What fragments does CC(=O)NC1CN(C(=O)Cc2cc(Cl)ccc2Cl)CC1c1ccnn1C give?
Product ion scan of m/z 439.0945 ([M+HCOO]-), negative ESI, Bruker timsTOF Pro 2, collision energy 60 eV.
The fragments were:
184.9564|100%;
158.9773|30%;
207.1252|19%;
97.0409|14%;
81.0461|10%;
99.0565|9%;
95.0600|6%;
111.0566|5%;
83.0259|4%;
164.0823|3%;
207.0373|3%;
178.0965|2%
